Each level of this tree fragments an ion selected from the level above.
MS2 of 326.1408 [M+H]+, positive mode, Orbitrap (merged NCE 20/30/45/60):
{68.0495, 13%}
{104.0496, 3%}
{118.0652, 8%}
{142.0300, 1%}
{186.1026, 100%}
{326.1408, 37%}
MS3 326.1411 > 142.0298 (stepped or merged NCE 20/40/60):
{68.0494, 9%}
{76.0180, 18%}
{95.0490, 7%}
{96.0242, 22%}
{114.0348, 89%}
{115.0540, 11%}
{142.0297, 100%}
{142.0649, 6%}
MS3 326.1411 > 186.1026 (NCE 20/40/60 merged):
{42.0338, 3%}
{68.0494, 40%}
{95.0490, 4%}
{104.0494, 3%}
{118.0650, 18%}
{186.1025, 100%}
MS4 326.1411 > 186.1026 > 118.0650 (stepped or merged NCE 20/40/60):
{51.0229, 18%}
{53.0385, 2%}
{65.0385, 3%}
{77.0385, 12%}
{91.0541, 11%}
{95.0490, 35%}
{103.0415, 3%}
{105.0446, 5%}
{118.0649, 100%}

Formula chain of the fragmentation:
C17H17FN5O+ -(C6H5FN2O)-> C11H12N3+
Composition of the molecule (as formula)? C17H16FN5O
Write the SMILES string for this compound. Cn1c(CCNC(=O)c2ccc(F)cn2)nnc1-c1ccccc1
